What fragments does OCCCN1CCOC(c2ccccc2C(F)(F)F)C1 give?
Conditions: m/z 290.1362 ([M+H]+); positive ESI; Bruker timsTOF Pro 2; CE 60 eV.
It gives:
Weak, below 5%: 166.0474 147.0485 154.0618. Medium, 5-30%: 153.0518 180.0627 130.0664 151.0362 198.0535 [C10H7F3N+] 160.0561 200.0691 [C10H9F3N+] 101.0392 159.0422 [C8H6F3+] 152.0442. Strong, above 30% of base peak: 133.0453 [C9H6F+] 148.0565 128.0505.
